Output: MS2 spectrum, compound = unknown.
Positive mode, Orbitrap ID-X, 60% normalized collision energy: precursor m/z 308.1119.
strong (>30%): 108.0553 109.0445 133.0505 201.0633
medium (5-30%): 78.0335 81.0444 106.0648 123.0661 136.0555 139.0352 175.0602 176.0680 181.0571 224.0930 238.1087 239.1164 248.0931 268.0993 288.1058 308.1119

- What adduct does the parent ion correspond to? [M+H]+
- Mass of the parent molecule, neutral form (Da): 307.1045
- Identify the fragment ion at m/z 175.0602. C8H8F3N+
- Mass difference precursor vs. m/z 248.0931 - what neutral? F3H3
- Which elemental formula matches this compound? C14H12F3N5
- RDBE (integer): 10
- Deduced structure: FC(F)(F)Cc1cccc(Nc2ncnc3c2cnn3C)c1
